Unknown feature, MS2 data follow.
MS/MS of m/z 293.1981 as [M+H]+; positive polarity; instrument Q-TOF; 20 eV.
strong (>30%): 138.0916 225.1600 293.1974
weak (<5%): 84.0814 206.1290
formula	C15H24N4O2
smiles	O=C(CCn1cccn1)NC1CCCC1N1CCC(O)C1
